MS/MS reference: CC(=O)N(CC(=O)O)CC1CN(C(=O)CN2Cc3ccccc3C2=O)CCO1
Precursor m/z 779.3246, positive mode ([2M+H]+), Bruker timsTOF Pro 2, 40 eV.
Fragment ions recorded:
Big peaks (over 30%):
174.056,390.166
Mid-size peaks (5 to 30%):
146.061,348.157,372.156
Small peaks (up to 5%):
302.152
CCS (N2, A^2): 252.2
